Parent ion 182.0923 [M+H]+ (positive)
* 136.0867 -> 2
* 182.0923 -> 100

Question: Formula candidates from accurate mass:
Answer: C8H11N3O2 (-0.6 ppm)
Question: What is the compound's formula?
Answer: C8H11N3O2
Question: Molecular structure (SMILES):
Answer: Cc1nc2n(n1)CC(C(=O)O)CC2
Question: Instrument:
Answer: Orbitrap ID-X
Question: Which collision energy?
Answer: NCE 20%
